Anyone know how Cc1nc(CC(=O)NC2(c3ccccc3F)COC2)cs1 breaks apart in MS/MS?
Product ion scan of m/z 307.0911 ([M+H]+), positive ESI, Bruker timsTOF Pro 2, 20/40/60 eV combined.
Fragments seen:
70.996:12 77.040:19 103.055:51 109.046:15[C7H6F+] 112.022:100 123.061:34[C8H8F+] 139.033:86 140.020:31 150.072:15[C9H9FN+] 151.057:40 157.044:27 307.092:64[C15H16FN2O2S+]
CCS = 171.8
